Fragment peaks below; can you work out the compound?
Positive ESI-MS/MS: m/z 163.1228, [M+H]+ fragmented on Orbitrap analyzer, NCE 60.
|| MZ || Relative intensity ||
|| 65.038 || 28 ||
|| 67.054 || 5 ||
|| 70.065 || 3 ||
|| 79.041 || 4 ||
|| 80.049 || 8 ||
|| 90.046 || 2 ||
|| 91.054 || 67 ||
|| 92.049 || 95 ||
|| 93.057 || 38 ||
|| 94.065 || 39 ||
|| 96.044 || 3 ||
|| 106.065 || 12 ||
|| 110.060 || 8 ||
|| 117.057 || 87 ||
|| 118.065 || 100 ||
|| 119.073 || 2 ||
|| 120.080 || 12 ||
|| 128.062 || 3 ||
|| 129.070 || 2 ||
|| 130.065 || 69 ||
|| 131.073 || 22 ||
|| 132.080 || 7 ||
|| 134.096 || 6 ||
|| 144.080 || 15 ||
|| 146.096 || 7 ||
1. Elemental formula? C10H14N2
2. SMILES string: c1cncc(C2CCCCN2)c1
3. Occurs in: Nicotiana glauca, Anabasis aphylla, Nicotiana tabacum, Duboisia myoporoides, among others
